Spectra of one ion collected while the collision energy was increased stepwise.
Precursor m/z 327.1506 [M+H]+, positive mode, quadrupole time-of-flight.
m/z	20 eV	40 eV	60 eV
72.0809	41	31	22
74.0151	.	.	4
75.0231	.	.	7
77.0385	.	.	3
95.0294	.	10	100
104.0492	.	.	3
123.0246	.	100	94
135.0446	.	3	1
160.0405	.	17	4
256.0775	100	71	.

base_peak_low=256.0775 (C15H11FNO2+); base_peak_high=95.0294 (C6H4F+)
{"fragments": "256.0775 C15H11FNO2+, 160.0405 C9H6NO2+, 123.0246 C7H4FO+, 95.0294 C6H4F+, 72.0809 C4H10N+", "formula": "C19H19FN2O2", "smiles": "c1ccc(F)cc1C(=O)Nc1cccc(C)c1C(=O)N1CCCC1"}
